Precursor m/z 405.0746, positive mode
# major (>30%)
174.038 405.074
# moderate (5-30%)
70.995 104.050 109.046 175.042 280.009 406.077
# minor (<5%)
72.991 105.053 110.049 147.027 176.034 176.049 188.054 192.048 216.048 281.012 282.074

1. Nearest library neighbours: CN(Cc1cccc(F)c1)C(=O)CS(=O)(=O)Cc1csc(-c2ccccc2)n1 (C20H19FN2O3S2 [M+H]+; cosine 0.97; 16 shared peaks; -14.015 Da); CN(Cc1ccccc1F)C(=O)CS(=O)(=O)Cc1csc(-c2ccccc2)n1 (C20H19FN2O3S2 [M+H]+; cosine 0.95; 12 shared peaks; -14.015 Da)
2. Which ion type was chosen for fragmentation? [M+H]+
3. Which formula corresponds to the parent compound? C19H17FN2O3S2
4. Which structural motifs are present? amide, sulfone, benzene ring, thiazole, aryl fluoride
5. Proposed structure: O=C(CS(=O)(=O)Cc1csc(-c2ccccc2)n1)NCc1ccccc1F
6. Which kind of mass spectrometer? Bruker timsTOF Pro 2
7. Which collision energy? stepped 20/40/60 eV
8. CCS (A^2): 188.9
